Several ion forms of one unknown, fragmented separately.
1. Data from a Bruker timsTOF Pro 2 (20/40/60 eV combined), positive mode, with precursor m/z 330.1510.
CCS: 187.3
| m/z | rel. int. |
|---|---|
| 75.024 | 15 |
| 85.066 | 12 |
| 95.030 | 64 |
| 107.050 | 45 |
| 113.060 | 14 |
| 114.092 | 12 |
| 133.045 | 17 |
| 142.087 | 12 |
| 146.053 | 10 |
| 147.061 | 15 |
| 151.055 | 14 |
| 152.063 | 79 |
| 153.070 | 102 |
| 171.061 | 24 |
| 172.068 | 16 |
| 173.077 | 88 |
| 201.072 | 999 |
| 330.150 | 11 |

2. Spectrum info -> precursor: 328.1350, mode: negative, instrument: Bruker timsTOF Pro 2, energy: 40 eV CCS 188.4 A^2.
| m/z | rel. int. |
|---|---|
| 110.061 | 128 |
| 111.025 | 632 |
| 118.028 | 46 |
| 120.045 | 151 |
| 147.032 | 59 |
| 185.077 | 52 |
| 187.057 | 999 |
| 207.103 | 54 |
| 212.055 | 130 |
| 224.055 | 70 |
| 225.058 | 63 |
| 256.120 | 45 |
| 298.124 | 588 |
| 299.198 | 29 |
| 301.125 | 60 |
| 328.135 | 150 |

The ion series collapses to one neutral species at 329.1437 from 330.1510 as [M+H]+, 329.1423 from 328.1350 as [M-H]-.
FORMULA: C19H20FNO3
FRAGMENTS: from the [M-H]- precursor, 298.124 C18H17FNO2-; 187.057 C12H8FO-; 120.045 C7H6NO-; 111.025 C6H4FO-; 110.061 C6H8NO-
SMILES: Fc1ccc(Oc2ccc(CNC(=O)C3CCOCC3)cc2)cc1
